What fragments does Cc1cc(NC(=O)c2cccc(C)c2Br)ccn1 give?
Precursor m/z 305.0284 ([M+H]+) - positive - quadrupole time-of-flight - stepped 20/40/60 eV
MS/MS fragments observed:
89.039:19 90.047:30 110.061:47 168.965:68 196.961:100 305.029:96
Collision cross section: 161.6
